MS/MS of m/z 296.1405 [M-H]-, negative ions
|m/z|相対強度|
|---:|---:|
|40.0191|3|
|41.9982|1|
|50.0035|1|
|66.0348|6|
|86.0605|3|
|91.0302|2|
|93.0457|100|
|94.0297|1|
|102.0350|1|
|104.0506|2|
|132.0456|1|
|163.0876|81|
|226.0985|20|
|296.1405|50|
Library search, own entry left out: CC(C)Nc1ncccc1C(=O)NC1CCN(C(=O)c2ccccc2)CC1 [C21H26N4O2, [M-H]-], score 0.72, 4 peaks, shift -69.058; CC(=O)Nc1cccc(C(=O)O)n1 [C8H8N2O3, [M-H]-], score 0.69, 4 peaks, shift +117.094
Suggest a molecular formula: C17H19N3O2
How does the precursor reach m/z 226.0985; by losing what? C4H6O
Structure, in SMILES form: c1(NC(=O)C(C)C)cc(C(=O)NCc2ccccc2)ccn1
Instrument: Orbitrap ID-X, MSn scans merged into one pseudo-MS2
Which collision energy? NCE 20/30/40/60 merged
